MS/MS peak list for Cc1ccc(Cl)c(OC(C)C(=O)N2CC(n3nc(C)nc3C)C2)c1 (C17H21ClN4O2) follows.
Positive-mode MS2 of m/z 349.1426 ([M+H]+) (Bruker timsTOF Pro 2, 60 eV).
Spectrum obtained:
ABUNDANT (30-100%): 98.0716 [C4H8N3+] / 105.0702 [C8H9+] / 125.0155 [C7H6Cl+]
LESS ABUNDANT (5-30%): 79.0548 [C6H7+] / 89.0391 [C7H5+] / 91.0546 [C7H7+] / 99.0001 [C5H4Cl+] / 124.0873 [C6H10N3+] / 133.0654 [C9H9O+] / 134.0729 / 141.0470 [C8H10Cl+] / 169.0418 [C9H10ClO+]
Ion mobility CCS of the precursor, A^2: 182.8
